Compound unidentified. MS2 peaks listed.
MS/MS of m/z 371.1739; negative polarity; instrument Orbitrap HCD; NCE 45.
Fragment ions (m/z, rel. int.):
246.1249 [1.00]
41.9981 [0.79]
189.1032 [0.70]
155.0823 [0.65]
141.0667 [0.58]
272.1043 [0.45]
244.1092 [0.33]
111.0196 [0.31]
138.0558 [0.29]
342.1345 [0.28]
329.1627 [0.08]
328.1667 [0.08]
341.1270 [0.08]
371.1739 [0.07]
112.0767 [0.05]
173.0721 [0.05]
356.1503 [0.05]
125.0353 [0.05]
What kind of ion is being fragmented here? [M-H]-. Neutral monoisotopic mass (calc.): 372.1798. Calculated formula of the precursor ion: C19H23N4O4-. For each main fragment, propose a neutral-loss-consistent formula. 246.1249 C13H16N3O2-, 189.1032 C11H13N2O-, 41.9981 CNO-. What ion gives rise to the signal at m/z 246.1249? C13H16N3O2-. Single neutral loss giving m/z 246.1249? C6H7NO2. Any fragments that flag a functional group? 41.9981 = cyanate. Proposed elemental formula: C19H24N4O4. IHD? 10. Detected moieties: amide; imide; urea; benzene ring. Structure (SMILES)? CCC1(C)NC(=O)N(CC(=O)Nc2ccc3c(c2)CCCN3C(C)=O)C1=O.
